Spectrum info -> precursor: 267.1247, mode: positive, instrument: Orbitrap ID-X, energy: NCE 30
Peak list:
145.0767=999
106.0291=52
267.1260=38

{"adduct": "[M+H]+", "formula": "C15H14N4O", "smiles": "CC(NC(=O)c1cccnc1)c1nc2ccccc2[nH]1", "name": "N-[1-(1H-benzimidazol-2-yl)ethyl]pyridine-3-carboxamide"}
